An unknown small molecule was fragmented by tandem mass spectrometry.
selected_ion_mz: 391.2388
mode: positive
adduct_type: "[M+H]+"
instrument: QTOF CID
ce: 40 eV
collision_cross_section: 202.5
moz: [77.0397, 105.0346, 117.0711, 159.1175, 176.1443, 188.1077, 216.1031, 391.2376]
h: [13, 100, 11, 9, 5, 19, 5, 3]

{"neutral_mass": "390.2307", "fragments": "216.1031 C13H14NO2+; 188.1077 C12H14NO+; 176.1443 C12H18N+; 159.1175 C12H15+; 117.0711 C9H9+; 105.0346 C7H5O+; 77.0397 C6H5+", "formula": "C25H30N2O2", "rdbe": "12", "groups": "amide; benzene ring; piperidine; pyrrolidine", "smiles": "O=C(C1CCN(C(=O)c2ccccc2)CC1)N1CC(c2ccccc2)CC1(C)C"}
